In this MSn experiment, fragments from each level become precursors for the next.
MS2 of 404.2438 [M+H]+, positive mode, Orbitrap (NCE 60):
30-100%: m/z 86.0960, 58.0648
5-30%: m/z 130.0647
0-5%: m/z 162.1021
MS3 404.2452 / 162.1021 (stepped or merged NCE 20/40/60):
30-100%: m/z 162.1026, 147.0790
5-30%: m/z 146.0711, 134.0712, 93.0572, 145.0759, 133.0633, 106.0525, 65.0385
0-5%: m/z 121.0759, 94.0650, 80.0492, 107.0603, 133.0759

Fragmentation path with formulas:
C24H30N5O+, minus C15H18N2O gives C9H12N3+
- Formula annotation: C24H29N5O
- SMILES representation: Cc1nc2cc(NC(=O)CCc3c[nH]c4ccccc34)ccc2n1CCCN(C)C
